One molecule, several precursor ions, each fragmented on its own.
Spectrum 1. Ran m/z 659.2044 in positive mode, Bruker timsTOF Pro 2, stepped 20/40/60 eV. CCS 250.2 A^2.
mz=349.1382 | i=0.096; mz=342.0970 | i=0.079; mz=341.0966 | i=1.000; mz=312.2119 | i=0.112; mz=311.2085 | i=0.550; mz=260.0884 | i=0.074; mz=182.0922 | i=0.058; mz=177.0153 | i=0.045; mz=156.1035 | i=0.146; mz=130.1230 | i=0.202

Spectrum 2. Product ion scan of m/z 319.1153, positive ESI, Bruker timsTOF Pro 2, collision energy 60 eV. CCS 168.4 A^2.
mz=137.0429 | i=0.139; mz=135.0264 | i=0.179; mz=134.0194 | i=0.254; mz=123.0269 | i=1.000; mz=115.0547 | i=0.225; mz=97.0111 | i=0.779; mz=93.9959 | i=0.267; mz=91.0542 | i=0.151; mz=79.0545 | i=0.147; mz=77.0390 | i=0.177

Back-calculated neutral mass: 318.1076 from 659.2044 as [2M+Na]+, 318.1080 from 319.1153 as [M+H]+.
formula: C13H22N2O3S2
fragments: from the [M+H]+ precursor, 135.0264 C8H7S+; 134.0194 C8H6S+; 123.0269 C7H7S+; 97.0111 C5H5S+; 93.9959 CH4NO2S+
smiles: CC(C)N(C)S(=O)(=O)N1CC(CO)C(c2ccsc2)C1
